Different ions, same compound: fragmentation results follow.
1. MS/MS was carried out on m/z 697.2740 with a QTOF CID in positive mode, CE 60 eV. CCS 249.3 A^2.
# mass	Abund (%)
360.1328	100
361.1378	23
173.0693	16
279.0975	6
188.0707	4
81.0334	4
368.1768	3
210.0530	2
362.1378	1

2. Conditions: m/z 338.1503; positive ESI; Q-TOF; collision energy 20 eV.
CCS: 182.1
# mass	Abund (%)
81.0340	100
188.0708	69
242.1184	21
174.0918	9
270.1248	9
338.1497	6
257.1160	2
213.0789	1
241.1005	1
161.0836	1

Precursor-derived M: 337.1424 from 697.2740 as [2M+Na]+; 337.1430 from 338.1503 as [M+H]+.
{"formula": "C19H19N3O3", "fragments": "from the [2M+Na]+ precursor, 360.1328 C19H19N3NaO3+, 188.0707 C11H10NO2+, 173.0693 C8H10N2NaO+, 81.0334 C5H5O+", "smiles": "CCOc1ccc2cc(C(=O)N(CCC#N)Cc3ccco3)[nH]c2c1"}
